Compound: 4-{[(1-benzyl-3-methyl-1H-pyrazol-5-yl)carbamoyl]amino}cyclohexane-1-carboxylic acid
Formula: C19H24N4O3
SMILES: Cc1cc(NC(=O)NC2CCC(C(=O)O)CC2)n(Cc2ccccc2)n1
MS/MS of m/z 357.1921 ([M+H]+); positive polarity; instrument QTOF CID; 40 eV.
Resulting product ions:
- SHORT (below 5%): 136.051 [C6H6N3O+] / 81.071 [C6H9+]
- MEDIUM (5-30%): 188.119 [C11H14N3+] / 214.098 [C12H12N3O+] / 110.072 [C5H8N3+]
- TALL (above 30% of base peak): 91.055 [C7H7+]
CCS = 194.1
